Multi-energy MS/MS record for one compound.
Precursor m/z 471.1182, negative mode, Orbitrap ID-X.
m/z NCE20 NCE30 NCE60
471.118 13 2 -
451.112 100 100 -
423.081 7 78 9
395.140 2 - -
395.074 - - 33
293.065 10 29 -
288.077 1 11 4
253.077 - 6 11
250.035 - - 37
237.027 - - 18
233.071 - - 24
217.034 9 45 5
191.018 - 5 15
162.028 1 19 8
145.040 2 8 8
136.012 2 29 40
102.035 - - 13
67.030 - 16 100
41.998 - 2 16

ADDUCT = [M-H]-
FRAGMENTS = 451.112 C22H14F3N6O2-; 423.081 C20H10F3N6O2-; 162.028 C5H3F3N3-; 136.012 C3HF3N3-; 41.998 CNO-
FORMULA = C22H16F4N6O2
SMILES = O=C(c1cc(Cc2n[nH]c(=O)c3ccccc23)ccc1F)N1CCn2nc(C(F)(F)F)nc2C1
NAME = Fluzoparib
